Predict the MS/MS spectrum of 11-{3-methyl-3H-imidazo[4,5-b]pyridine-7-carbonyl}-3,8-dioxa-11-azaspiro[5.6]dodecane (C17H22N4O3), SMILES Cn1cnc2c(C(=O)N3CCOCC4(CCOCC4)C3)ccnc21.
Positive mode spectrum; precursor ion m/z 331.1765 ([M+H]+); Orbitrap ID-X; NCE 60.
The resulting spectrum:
**BIG PEAKS (above 30% of base peak)** 150.0659, 178.0609
**MID-SIZE PEAKS (5-30%)** 132.0554, 159.0663, 203.0926
**SMALL PEAKS (below 5%)** 55.0540, 81.0695, 105.0444
